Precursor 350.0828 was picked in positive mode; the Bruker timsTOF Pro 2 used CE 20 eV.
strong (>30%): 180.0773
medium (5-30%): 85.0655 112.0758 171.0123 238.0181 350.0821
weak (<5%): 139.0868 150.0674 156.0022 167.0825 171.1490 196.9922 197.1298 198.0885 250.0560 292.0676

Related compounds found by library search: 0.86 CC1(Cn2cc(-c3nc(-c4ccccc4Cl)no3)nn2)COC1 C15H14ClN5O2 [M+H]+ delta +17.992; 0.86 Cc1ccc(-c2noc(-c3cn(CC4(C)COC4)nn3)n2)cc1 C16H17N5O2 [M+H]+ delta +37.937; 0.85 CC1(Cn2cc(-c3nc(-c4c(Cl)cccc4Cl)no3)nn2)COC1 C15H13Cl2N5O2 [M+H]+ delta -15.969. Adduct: [M+H]+. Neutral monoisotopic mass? 349.0742. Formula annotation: C15H13ClFN5O2. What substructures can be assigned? benzene ring; aryl fluoride; aryl chloride. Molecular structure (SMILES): CC1(Cn2cc(-c3nc(-c4ccc(F)cc4Cl)no3)nn2)COC1. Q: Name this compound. 3-(2-chloro-4-fluorophenyl)-5-{1-[(3-methyloxetan-3-yl)methyl]-1H-1,2,3-triazol-4-yl}-1,2,4-oxadiazole.
